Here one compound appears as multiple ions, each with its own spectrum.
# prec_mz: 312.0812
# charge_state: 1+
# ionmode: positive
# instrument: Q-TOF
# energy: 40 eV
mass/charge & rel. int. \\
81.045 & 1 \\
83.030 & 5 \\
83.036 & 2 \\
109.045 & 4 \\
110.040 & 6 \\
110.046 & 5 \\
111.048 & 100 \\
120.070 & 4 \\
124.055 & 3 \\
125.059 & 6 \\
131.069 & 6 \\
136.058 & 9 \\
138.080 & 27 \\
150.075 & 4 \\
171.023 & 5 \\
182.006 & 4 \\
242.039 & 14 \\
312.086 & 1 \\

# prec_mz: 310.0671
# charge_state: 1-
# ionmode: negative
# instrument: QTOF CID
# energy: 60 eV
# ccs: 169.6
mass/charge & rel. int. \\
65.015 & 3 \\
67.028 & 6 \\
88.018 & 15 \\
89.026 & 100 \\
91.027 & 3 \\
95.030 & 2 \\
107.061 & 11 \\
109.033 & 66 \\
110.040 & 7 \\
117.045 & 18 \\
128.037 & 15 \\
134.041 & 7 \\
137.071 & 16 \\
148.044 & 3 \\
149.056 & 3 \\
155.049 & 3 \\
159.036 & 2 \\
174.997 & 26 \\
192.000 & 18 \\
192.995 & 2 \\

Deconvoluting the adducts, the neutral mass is 311.0739 from 312.0812 as [M+H]+, 311.0744 from 310.0671 as [M-H]-.
FORMULA: C13H14FN3O3S
FRAGMENTS: from the [M+H]+ precursor, 242.039 C9H9FN3O2S+, 171.023 C6H7N2O2S+, 110.046 C5H6N2O+, 110.040 C6H5FN+, 109.045 C7H6F+
SMILES: O=S(=O)(Nc1ccccc1F)c1cnn(C2CCOC2)c1
